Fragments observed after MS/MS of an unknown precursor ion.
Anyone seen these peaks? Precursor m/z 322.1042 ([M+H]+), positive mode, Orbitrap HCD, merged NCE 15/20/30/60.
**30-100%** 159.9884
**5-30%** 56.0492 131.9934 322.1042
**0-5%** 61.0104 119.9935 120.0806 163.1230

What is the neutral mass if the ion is [M+H]+? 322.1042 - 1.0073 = 321.0969 Da.
Taking C15H19N3OS2 from the 31 candidates at 5 ppm (-0.1 ppm error, RDBE 8).
Major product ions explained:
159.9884 C5H6NOS2+, loss of C10H14N2
131.9934 C4H6NS2+, loss of C11H14N2O
56.0492 C3H6N+, loss of C12H14N2OS2
Bond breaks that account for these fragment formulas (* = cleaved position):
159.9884 *C(=O)CSC1=NCCS1
131.9934 *CSC1=NCCS1
Annotation: O=C(CSC1=NCCS1)N1CCN(c2ccccc2)CC1, C15H19N3OS2
